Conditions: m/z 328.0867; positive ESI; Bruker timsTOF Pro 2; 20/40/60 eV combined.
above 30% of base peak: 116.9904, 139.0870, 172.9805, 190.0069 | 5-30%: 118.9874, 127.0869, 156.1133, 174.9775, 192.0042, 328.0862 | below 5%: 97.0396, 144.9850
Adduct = [M+H]+
Candidate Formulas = C8H18F4N3O2PS (+0.2 ppm), C14H15ClFN3O3 (+2.5 ppm), C14H18ClN3O2S (-4.3 ppm), C16H14N3O3P (+6.6 ppm); 72 CHNOPSFCl formulas within 10 ppm
Formula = C14H15ClFN3O3
Fragments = 190.0069 C7H6ClFNO2+, 172.9805 C7H3ClFO2+, 139.0870 C7H11N2O+
Smiles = n1c(C(C)C)noc1CCNC(=O)c1cc(F)cc(Cl)c1O
